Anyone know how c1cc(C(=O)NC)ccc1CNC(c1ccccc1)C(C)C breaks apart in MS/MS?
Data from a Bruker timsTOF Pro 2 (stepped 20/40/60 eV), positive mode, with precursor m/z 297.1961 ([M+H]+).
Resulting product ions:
# +++ above 30% of base peak
91.055 [C7H7+]
# ++ 5-30%
165.103 [C9H13N2O+]; 133.102 [C10H13+]; 105.070 [C8H9+]
# + below 5%
148.075 [C9H10NO+]; 136.077 [C8H10NO+]; 120.081 [C8H10N+]; 89.040 [C7H5+]
Ion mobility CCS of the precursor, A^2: 179.9
